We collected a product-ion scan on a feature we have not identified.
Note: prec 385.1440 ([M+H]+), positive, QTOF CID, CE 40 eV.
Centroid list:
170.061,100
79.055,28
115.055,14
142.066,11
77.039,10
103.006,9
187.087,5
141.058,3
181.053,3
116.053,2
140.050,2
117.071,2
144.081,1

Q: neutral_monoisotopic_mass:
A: 384.1353
Q: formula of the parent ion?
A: C20H22ClN4O2+
Q: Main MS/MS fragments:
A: 170.061 C11H8NO+; 142.066 C10H8N+; 115.055 C9H7+; 79.055 C6H7+; 77.039 C6H5+
Q: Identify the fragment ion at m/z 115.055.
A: C9H7+
Q: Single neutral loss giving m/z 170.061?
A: C9H14ClN3O
Q: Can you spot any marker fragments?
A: 77.039 = phenyl
Q: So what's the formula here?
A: C20H21ClN4O2
Q: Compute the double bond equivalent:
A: 12
Q: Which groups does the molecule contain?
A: amide, alcohol, nitrile, benzene ring, pyrazole, aryl chloride
Q: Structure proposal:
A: N#CC1(c2ccc(C(=O)NC3CC(Cn4cc(Cl)cn4)CC3O)cc2)CC1
